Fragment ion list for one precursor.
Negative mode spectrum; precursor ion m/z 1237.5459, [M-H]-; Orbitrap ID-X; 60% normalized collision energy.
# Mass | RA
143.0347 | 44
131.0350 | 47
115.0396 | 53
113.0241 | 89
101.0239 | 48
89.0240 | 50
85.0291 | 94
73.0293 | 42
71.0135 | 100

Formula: C57H90O29
Smiles: CC1OC(OC2C(OC(=O)C34CCC(C)(C)CC3C3=CCC5C6(C)CC(O)C(OC7OC(CO)C(O)C(O)C7O)C(CO)(C(=O)O)C6CCC5(C)C3(C)CC4O)OCC(O)C2O)C(O)C(O)C1OC1OCC(O)C(OC2OCC(O)(CO)C2O)C1O
Name: Platyconic acid A
